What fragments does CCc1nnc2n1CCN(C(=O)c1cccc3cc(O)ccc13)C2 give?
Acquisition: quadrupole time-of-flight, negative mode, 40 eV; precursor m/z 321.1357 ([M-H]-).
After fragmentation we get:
peaks:
- [142.0420, 100.0]
- [143.0490, 59.5, "C10H7O-"]
- [197.0499, 2.8]
- [212.0699, 71.0, "C13H10NO2-"]
- [306.1130, 13.7, "C17H14N4O2-"]
- [321.1366, 76.2, "C18H17N4O2-"]
Ion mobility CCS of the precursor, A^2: 199.0
